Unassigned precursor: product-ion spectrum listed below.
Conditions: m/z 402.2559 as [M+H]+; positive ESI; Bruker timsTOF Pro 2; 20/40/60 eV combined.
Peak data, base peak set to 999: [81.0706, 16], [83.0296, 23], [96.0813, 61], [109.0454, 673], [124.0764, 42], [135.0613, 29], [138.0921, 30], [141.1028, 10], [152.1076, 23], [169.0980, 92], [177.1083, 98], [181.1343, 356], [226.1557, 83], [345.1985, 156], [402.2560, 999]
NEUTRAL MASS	401.2479
PRECURSOR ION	C23H33FN3O2+
FORMULA	C23H32FN3O2
SMILES	O=C(CN1CCC(C(=O)NC2CC2)CC1)NC(c1ccc(F)cc1)C1CCCC1
